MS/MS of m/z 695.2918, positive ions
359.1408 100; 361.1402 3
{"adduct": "[2M+Na]+", "formula": "C17H24N2O3S", "instrument": "Bruker timsTOF Pro 2", "collision_energy": "20 eV", "ccs": "251.0"}
